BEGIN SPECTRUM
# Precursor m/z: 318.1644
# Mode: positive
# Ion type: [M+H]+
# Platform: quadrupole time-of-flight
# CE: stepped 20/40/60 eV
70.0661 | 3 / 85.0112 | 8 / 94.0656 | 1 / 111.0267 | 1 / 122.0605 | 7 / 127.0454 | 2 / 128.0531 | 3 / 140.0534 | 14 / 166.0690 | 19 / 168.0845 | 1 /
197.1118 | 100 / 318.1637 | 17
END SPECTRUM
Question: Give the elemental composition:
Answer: C17H23N3OS
Question: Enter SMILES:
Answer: CCc1nc2c(s1)C(N(C)C(=O)c1[nH]c(C)cc1C)CCC2
